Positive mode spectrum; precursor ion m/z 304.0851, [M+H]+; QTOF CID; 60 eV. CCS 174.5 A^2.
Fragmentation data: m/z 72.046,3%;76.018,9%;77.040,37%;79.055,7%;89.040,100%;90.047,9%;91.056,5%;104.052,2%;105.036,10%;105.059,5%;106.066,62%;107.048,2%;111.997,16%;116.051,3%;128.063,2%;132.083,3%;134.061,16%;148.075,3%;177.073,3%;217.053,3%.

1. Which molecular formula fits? C15H14ClN3O2
2. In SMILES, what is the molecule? CC(=O)NCc1ccc(C(=O)Nc2ccc(Cl)cn2)cc1
